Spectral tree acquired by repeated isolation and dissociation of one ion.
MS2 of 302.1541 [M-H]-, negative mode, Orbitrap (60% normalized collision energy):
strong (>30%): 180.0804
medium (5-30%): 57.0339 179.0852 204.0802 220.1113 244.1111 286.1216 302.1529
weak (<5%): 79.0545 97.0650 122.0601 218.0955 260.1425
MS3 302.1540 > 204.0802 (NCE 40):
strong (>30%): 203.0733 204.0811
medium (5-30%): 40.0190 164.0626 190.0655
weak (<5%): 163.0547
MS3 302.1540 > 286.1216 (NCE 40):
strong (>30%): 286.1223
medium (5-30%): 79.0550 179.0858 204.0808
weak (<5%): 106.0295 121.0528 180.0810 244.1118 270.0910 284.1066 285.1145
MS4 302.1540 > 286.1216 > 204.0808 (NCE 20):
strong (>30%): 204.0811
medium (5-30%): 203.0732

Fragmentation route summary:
C21H20NO- -(CH4)-> C20H16NO- -(C5H6O)-> C15H10N-
{"formula": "C21H21NO", "smiles": "CC1(C)CC(=O)C=C(Nc2ccc3c(c2)Cc2ccccc2-3)C1", "name": "3-(9H-fluoren-2-ylamino)-5,5-dimethylcyclohex-2-en-1-one"}
